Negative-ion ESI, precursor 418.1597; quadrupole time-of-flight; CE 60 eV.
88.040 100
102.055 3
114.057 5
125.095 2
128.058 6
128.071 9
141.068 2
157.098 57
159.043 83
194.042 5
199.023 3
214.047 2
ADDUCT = [M+HCOO]-
NEUTRAL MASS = 373.1613
CANDIDATE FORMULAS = C17H22F3N3O3 (+0.5 ppm), C20H24FN3OS (-2.5 ppm), C18H29FNO2PS (-6.9 ppm), C15H30F2NO3PS (-9.9 ppm); 75 CHNOPSFCl formulas within 10 ppm
FORMULA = C17H22F3N3O3
GROUPS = amide, methoxy, urea, benzene ring, piperazine, trifluoromethyl
SMILES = COCC(=O)N1CCN(C(=O)NCc2ccc(C(F)(F)F)cc2C)CC1
